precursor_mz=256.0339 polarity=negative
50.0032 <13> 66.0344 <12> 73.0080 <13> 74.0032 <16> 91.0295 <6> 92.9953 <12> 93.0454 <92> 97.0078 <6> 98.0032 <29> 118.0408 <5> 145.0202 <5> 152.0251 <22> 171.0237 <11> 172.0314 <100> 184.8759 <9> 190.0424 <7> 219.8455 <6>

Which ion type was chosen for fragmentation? [M-H]-
Which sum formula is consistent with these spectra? C10H6F3N3O2
Major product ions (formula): 190.0424 C9H5FN3O-; 172.0314 C9H3FN3-; 171.0237 C9H2FN3-; 152.0251 C9H2N3-
Substructures: carboxylic acid; pyridine; pyrazole; trifluoromethyl
Best-matching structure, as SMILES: O=C(O)c1cnn(-c2ccccn2)c1C(F)(F)F
Instrument: Orbitrap ID-X
Collision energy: NCE 60
